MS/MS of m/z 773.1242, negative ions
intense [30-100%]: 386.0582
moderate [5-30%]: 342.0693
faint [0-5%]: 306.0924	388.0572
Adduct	[2M-H]-
Formula	C15H18ClN3O5S
Precursor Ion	C30H35Cl2N6O10S2-
Rdbe	8
Instrument	Bruker timsTOF Pro 2
Collision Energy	20 eV
Ccs	258.6
